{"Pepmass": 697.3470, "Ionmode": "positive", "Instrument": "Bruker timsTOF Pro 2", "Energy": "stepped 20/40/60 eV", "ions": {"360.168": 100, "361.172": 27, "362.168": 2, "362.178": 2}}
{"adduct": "[2M+Na]+", "neutral_mass": "337.1790", "formula": "C20H23N3O2", "fragments": "360.168 C20H23N3NaO2+"}
